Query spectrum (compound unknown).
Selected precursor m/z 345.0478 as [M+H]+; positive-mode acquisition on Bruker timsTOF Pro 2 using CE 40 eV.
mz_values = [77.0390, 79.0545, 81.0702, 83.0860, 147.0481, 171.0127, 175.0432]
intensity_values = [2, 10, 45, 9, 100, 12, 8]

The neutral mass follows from [M+H]+ as 345.0478 - 1.0073 = 344.0405 Da.
Neutral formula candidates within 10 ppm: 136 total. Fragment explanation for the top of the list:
C14H12Cl2F2N4 -0.5 ppm, 100%
C15H12N4O2S2 +1.0 ppm, 100%
C11H17FO7S2 +1.6 ppm, 100%
C14H14ClFN2O3S +2.2 ppm, 100%
C10H16O11S -2.4 ppm, 100%
Both C14H14ClFN2O3S and C10H16O11S annotate the same product ions, yet the formula is C14H14ClFN2O3S (+2.2 ppm, RDBE 8).
Assign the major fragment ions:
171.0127 C7H5ClFN2+, loss of C7H10O3S
147.0481 C6H11O2S+, loss of C8H4ClFN2O
83.0860 C6H11+, loss of C8H4ClFN2O3S
81.0702 C6H9+, loss of C8H6ClFN2O3S
Suggested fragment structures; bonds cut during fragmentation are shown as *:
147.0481 *CC1CCCS(=O)(=O)C1
Confirmed: O=S1(=O)CCCC(Cc2nc(-c3ccc(Cl)cc3F)no2)C1 (C14H14ClFN2O3S).
